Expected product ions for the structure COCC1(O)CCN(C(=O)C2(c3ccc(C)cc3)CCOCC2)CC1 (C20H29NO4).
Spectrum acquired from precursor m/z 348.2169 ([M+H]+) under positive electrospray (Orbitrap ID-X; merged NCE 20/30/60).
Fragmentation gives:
83.0489:4  91.0540:4  96.0806:5  105.0697:38  117.0697:28  119.0854:25  128.1069:15  130.0776:2  131.0854:19  142.0777:7  145.1011:18  146.1175:7  147.0804:4  147.1167:2  157.1011:9  175.1118:100  330.2068:3  348.2168:14
